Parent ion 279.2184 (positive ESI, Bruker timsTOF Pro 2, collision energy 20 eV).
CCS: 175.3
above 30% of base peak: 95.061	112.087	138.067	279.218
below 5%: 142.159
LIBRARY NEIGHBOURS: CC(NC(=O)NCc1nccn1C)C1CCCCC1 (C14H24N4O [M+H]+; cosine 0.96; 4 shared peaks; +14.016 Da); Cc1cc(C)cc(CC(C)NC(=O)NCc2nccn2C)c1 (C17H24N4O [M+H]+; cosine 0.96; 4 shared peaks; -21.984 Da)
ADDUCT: [M+H]+
FORMULA: C15H26N4O
FRAGMENTS: 142.159 C9H20N+; 138.067 C6H8N3O+; 112.087 C5H10N3+; 95.061 C5H7N2+
SMILES: CC1CC(C)(C)CCC1NC(=O)NCc1nccn1C
